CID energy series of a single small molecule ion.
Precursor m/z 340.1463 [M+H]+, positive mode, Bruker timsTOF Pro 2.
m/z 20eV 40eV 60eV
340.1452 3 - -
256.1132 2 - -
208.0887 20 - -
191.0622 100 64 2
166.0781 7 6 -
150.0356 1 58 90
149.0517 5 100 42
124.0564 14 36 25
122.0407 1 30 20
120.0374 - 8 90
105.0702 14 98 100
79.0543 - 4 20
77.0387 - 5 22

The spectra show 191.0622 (C10H8FN2O+) as the strongest signal at low energy, with 105.0702 (C8H9+) taking its place at high energy.
FORMULA	C19H18FN3O2
SMILES	Cc1nc(C(NC(=O)Cc2ccccc2C)c2ccccc2F)no1
